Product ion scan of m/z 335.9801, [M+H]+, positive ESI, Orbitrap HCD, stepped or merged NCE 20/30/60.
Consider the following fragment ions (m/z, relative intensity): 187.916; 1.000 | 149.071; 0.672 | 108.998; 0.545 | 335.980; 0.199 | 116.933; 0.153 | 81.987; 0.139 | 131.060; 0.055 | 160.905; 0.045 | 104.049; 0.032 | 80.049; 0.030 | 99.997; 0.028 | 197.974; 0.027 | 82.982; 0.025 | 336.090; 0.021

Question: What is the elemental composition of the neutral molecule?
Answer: C13H10BrN3OS
Question: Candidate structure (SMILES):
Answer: Cc1cc(C)n(N=Cc2ccc(Br)s2)c(=O)c1C#N
